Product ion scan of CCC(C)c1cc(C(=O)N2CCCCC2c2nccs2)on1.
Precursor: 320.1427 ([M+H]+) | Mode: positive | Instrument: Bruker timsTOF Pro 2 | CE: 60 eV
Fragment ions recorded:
(68.0132,100) "C3H2NO+"; (70.0653,11) "C4H8N+"; (80.0499,9) "C5H6N+"; (84.0808,47) "C5H10N+"; (86.0059,40) "C3H4NS+"; (98.0062,55) "C4H4NS+"; (112.0221,9) "C5H6NS+"; (118.0654,5) "C8H8N+"; (123.0142,46) "C6H5NS+"; (124.0220,50) "C6H6NS+"; (124.0765,8) "C7H10NO+"; (136.0220,36) "C7H6NS+"; (137.0293,27) "C7H7NS+"; (150.0379,13) "C8H8NS+"; (152.0532,26) "C8H10NS+"; (152.0711,6) "C8H10NO2+"
CCS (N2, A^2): 179.4
